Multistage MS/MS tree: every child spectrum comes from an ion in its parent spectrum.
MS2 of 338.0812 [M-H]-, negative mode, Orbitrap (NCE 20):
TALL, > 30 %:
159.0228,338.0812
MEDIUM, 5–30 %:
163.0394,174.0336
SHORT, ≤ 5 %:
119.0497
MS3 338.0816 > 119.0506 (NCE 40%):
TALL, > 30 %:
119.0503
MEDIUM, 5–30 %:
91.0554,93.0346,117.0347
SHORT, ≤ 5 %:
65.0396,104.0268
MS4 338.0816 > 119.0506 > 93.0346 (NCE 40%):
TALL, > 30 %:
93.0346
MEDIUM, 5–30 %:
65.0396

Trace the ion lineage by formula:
C14H16N3O5S- -(C6H9N3O4S)-> C8H7O- -(C2H2)-> C6H5O-
1. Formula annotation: C14H17N3O5S
2. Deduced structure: N(C(Cc1ccc(O)cc1)C(=O)O)S(=O)(=O)c1cnn(C)c1C
